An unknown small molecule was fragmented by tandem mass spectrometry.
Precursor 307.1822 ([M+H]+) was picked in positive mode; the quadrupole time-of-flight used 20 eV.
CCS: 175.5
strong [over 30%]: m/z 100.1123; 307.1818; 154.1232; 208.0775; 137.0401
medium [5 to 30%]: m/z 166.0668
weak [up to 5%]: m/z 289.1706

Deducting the [M+H]+ adduct from the precursor gives 307.1822 - 1.0073 = 306.1749 Da.
How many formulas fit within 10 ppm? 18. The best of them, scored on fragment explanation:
C10H23FN8S -0.4 ppm, 86%
C17H23FN2O2 +1.9 ppm, 100%
C9H22N8O4 -4.8 ppm, 100%
C20H22N2O +5.6 ppm, 100%
Candidates C17H23FN2O2 and C9H22N8O4 share identical fragment coverage; final call C17H23FN2O2 (+1.9 ppm, RDBE 7).
Identify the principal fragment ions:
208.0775 C11H11FNO2+, loss of C6H13N
166.0668 C9H9FNO+, loss of C8H15NO
154.1232 C9H16NO+, loss of C8H8FNO
137.0401 C8H6FO+, loss of C9H18N2O
100.1123 C6H14N+, loss of C11H10FNO2
Pretty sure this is Cc1ccc(F)cc1C(=O)NCCC(=O)N1CCCCCC1 - formula checks out as C17H23FN2O2.
